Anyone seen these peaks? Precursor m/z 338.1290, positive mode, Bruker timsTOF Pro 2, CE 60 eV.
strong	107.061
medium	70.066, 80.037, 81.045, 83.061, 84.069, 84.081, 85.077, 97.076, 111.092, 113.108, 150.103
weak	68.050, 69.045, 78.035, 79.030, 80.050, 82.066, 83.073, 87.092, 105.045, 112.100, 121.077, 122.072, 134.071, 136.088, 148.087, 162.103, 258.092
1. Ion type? [M+H]+
2. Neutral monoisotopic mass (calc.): 337.1209
3. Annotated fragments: 113.108 C6H13N2+; 107.061 C6H7N2+; 85.077 C4H9N2+; 84.081 C5H10N+; 81.045 C4H5N2+
4. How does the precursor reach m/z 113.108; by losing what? C8H7N3O3S
5. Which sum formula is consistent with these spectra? C14H19N5O3S
6. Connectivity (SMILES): CC(c1ncccn1)N1CCN(S(=O)(=O)Cc2ccon2)CC1
